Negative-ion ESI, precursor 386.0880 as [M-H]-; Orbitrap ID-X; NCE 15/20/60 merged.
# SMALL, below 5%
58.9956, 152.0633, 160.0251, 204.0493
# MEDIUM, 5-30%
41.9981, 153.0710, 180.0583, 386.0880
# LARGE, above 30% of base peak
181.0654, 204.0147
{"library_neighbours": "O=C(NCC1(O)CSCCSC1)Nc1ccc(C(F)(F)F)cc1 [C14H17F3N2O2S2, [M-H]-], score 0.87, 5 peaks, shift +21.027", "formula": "C20H21NO3S2", "diagnostic_ions": "41.9981 = cyanate", "smiles": "O=C(NCC1(O)CSCCSC1)C1c2ccccc2Oc2ccccc21"}
